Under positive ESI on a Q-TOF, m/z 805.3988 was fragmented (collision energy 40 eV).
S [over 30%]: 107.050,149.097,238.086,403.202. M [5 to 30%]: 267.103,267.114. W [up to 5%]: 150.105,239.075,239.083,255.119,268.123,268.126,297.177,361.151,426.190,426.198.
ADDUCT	[2M+H]+
FORMULA	C25H26N2O3
SMILES	Cc1ccc(C(=O)NCc2ccc(OC(C)C)cc2)cc1NC(=O)c1ccccc1
